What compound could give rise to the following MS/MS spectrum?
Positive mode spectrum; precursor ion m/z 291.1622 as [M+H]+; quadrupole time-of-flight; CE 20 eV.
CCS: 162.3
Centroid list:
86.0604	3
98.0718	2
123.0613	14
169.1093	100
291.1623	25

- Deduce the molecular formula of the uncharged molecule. C15H19FN4O
- Substance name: 4-[1-(2-fluorophenyl)ethyl]-2-(4-methyl-4H-1,2,4-triazol-3-yl)morpholine
- 2D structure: CC(c1ccccc1F)N1CCOC(c2nncn2C)C1
